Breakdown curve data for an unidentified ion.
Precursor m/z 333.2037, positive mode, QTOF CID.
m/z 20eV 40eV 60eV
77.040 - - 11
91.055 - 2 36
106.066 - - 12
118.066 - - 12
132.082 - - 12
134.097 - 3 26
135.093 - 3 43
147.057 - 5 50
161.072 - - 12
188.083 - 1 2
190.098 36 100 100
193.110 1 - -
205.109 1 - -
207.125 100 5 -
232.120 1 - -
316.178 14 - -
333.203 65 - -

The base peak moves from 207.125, C10H15N4O+, at the lowest energy to 190.098, C10H12N3O+, at the highest.
1. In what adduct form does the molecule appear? [M+H]+
2. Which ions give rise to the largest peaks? 316.178 C16H22N5O2+, 207.125 C10H15N4O+, 190.098 C10H12N3O+, 161.072 C9H9N2O+, 147.057 C8H7N2O+, 135.093 C8H11N2+, 118.066 C8H8N+, 106.066 C7H8N+
3. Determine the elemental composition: C16H24N6O2
4. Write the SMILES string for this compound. CC(C)(C)c1nc(CN2CCCC(c3cc(C(N)=O)[nH]n3)C2)no1
5. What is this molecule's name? 3-{1-[(5-tert-butyl-1,2,4-oxadiazol-3-yl)methyl]piperidin-3-yl}-1H-pyrazole-5-carboxamide
